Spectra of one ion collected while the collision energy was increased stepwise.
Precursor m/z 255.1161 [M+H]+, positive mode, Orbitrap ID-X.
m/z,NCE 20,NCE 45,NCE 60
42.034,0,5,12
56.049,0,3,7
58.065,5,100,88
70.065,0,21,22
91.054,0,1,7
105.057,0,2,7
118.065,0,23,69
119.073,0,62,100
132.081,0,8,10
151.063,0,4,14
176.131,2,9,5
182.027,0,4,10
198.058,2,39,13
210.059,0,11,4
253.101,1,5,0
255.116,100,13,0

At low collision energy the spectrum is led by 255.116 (C12H19N2O2S+); at high energy, 119.073 (C8H9N+) takes over.
formula	C12H18N2O2S
smiles	O=S(C)(=O)c1ccc(N2CCN(C)CC2)cc1
